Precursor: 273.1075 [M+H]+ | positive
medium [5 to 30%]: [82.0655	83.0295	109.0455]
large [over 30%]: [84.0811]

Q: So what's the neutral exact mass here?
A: 272.0995
Q: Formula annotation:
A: C12H17FN2O2S
Q: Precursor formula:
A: C12H18FN2O2S+
Q: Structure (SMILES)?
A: c1(C)c(F)cccc1S(=O)(=O)NC1CCCNC1
Q: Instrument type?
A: Bruker timsTOF Pro 2
Q: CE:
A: 60 eV
Q: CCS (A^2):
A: 160.1
